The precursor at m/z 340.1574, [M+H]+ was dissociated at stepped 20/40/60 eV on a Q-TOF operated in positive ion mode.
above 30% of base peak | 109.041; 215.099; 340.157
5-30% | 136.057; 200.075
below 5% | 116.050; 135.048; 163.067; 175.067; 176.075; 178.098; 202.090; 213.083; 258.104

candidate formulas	C12H26ClN5O2S (+1.6 ppm), C18H18FN5O (+1.7 ppm), C17H22FNO5 (+5.7 ppm), C13H21N7O2S (+7.0 ppm); 42 CHNOPSFCl formulas within 10 ppm
formula	C18H18FN5O
precursor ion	C18H19FN5O+
smiles	c1cccc(F)c1-c1c[nH]c(C2CCCN2C(=O)c2cnn(C)c2)n1
